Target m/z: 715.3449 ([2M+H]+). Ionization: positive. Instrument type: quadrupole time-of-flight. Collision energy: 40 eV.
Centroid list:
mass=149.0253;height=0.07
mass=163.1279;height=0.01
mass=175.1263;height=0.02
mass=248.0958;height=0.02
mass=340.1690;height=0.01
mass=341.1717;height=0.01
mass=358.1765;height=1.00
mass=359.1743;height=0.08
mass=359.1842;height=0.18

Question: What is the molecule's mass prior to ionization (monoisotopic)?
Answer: 357.1689
Question: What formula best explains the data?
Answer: C19H23N3O4
Question: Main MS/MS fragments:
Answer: 358.1765 C19H24N3O4+
Question: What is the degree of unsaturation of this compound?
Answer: 10
Question: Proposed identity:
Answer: [(3S,4R)-1-(1,3-dioxaindane-4-carbonyl)-4-[1-(propan-2-yl)-1H-pyrazol-4-yl]pyrrolidin-3-yl]methanol
Question: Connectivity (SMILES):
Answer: CC(C)n1cc(C2CN(C(=O)c3cccc4c3OCO4)CC2CO)cn1
